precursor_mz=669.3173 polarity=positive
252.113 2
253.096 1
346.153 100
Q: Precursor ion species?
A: [2M+Na]+
Q: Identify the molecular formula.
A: C19H21N3O2
Q: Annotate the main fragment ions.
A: 346.153 C19H21N3NaO2+
Q: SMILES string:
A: CN1C(=O)CCC(C(=O)NCc2cccnc2)C1c1ccccc1
Q: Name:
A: 1-methyl-6-oxo-2-phenyl-N-[(pyridin-3-yl)methyl]piperidine-3-carboxamide
Q: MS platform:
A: Bruker timsTOF Pro 2
Q: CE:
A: 20/40/60 eV combined
Q: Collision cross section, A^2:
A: 259.1
